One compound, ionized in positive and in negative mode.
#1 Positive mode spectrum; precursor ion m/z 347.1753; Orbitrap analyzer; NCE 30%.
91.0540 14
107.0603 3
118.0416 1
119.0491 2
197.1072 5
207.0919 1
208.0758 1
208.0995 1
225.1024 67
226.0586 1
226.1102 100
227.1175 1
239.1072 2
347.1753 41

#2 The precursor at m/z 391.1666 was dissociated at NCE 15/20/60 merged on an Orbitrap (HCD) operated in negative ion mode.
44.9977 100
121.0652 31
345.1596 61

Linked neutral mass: 346.1680 from 347.1753 as [M+H]+, 346.1684 from 391.1666 as [M+HCOO]-
formula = C22H22N2O2
fragments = from the [M+H]+ precursor, 226.1102 C14H14N2O+; 225.1024 C14H13N2O+; 197.1072 C13H13N2+; 107.0603 C6H7N2+; 91.0540 C7H7+
smiles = Cc1ccc(OCc2ccc(C(=O)NCc3cccnc3)cc2)cc1C
